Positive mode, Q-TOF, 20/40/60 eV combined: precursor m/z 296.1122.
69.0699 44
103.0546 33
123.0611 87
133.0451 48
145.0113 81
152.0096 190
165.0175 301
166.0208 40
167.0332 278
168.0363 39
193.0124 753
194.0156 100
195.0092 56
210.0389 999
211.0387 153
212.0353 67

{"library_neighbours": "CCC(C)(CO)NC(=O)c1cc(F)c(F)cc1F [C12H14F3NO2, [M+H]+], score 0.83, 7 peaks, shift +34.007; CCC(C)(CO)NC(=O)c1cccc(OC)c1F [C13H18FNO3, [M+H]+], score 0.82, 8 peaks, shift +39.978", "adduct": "[M+H]+", "formula": "C15H18FNO2S", "fragments": "210.0389 C10H9FNOS+, 193.0124 C10H6FOS+, 167.0332 C9H8FS+, 165.0175 C9H6FS+, 152.0096 C8H5FS+, 69.0699 C5H9+", "groups": "amide; alcohol; benzene ring; thiophene; aryl fluoride", "smiles": "Cc1c(C(=O)NC(C)(C)CCO)sc2cccc(F)c12"}
